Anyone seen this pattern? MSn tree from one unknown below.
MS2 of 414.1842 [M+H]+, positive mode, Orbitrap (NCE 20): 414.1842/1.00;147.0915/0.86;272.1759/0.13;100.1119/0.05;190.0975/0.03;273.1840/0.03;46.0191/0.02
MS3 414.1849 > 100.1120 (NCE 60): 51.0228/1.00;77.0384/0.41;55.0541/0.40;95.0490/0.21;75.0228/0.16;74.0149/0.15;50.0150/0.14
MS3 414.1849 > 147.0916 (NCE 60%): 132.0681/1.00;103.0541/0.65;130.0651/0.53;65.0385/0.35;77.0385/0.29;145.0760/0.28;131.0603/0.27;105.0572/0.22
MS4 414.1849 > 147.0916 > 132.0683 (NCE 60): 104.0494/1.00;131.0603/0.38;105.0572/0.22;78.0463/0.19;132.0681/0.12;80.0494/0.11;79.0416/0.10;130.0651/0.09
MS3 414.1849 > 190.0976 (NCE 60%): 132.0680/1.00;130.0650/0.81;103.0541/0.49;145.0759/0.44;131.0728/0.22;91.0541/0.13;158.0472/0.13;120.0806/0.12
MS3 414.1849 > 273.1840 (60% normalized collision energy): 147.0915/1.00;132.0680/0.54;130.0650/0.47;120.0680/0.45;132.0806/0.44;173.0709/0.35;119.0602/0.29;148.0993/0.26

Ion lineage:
C22H28N3O3S+ -(C16H14N2O3S)-> C6H14N+
C22H28N3O3S+ -(C13H17NO3S)-> C9H11N2+ -(CH3)-> C8H8N2+
C22H28N3O3S+ -(C12H16O2S)-> C10H12N3O+
Best-fit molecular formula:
C22H27N3O3S
Identify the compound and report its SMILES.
O=C(Nc1ccc2c(c1)CCCN2S(=O)(=O)c1ccccc1)NC1CCCCC1
